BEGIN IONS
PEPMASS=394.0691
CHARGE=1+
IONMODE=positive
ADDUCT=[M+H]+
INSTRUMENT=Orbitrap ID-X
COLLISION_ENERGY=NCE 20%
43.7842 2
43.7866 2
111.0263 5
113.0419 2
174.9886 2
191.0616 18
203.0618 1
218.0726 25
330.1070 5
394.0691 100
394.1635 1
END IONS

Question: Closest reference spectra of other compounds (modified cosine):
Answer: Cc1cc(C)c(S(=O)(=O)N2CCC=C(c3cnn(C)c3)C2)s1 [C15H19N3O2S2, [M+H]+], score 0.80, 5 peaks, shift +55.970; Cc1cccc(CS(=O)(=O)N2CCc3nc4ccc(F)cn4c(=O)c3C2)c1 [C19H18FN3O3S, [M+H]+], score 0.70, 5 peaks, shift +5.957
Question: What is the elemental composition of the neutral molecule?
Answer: C17H16FN3O3S2
Question: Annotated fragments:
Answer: 218.0726 C11H9FN3O+; 191.0616 C10H8FN2O+; 111.0263 C6H7S+
Question: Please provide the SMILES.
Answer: c1cc(F)cn2c(=O)c3c(nc12)CCN(S(=O)(=O)c1ccc(CC)s1)C3
